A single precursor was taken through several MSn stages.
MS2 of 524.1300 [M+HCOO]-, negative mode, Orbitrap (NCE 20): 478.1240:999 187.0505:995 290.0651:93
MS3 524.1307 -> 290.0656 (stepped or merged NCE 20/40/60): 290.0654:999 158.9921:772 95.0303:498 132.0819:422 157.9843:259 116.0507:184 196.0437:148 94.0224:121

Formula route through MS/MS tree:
C26H23FN3O6S- -(C11H10N2O4)-> C15H13FNO2S-
State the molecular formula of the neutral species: C25H22FN3O4S. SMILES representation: CC1Cc2ccccc2N1S(=O)(=O)c1ccc(F)c(C(=O)Nc2ccc3c(c2)CCC(=O)N3)c1.
